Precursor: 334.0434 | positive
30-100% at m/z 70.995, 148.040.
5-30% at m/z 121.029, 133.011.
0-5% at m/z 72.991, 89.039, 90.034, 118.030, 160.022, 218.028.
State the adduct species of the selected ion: [M+H]+
Mass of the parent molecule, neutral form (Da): 333.0354
Formula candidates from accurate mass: C11H12ClN3O7 (-0.8 ppm), C13H11N5O2S2 (+2.1 ppm), C12H7F4N3O4 (-3.4 ppm), C20H12ClNS (-5.3 ppm); 96 CHNOPSFCl formulas within 10 ppm
Formula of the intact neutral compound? C13H11N5O2S2
Top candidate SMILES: n1c(CSc2nnc(N)[nH]2)csc1-c1ccc2c(c1)OCO2
MS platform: Bruker timsTOF Pro 2
CE: 60 eV
CCS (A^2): 171.6
